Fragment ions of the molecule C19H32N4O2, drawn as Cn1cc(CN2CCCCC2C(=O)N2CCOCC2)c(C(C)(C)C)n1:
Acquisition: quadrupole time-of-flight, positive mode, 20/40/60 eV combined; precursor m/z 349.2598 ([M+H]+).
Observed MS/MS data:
peak_mz: 349.260, 211.145, 151.124, 123.092, 109.077, 97.077
Intensity: 4, 2, 100, 3, 18, 10
CCS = 189.3
